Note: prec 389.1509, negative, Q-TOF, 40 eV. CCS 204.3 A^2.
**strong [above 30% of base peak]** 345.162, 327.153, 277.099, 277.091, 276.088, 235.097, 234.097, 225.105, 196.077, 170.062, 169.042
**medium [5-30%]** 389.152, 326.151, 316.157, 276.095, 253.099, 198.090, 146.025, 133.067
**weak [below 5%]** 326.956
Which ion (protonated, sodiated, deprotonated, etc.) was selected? [M-H]-
Exact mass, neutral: 390.1580
Based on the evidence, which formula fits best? C23H22N2O4
Detected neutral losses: CO2 (carbon dioxide) to 345.162
What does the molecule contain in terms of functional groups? carboxylic acid, amide, benzene ring, piperidine
Inferred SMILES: Cc1ccc(-c2cnc(-c3ccccc3C(=O)N3CCC(C(=O)O)CC3)o2)cc1
